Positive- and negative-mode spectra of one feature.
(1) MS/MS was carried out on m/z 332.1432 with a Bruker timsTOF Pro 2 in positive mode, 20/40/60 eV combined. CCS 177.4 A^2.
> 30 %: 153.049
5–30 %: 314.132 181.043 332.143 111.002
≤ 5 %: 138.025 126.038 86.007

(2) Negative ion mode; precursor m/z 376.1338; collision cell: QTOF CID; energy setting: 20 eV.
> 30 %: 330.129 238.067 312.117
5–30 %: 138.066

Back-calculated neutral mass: 331.1359 from 332.1432 as [M+H]+; 331.1356 from 376.1338 as [M+HCOO]-.
formula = C17H21N3O2S
fragments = from the [M+H]+ precursor, 314.132 C17H20N3OS+; 181.043 C8H9N2OS+; 153.049 C7H9N2S+; 138.025 C6H6N2S+; 111.002 C4H3N2S+
smiles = O=C(NCC(O)Cc1ccccc1)C1CCCN1c1nccs1
